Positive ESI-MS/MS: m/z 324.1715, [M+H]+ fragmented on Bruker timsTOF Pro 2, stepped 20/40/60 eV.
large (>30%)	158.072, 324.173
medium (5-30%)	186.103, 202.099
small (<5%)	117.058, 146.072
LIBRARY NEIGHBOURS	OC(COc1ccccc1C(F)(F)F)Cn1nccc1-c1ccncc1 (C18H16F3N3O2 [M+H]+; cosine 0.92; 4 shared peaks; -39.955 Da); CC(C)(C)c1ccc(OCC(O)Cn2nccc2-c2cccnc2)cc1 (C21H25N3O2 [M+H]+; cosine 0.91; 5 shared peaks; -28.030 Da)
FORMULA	C19H21N3O2
PRECURSOR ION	C19H22N3O2+
SMILES	Cc1cc(C)cc(OCC(O)Cn2nccc2-c2ccncc2)c1
